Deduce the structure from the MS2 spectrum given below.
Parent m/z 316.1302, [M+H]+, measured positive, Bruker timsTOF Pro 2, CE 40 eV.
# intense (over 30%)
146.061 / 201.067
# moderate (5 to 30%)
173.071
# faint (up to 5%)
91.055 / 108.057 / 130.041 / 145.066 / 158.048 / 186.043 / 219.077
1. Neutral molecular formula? C16H17N3O4
2. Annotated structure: COc1ccc(-c2cc(C(=O)N(CC(=O)O)C3CC3)[nH]n2)cc1
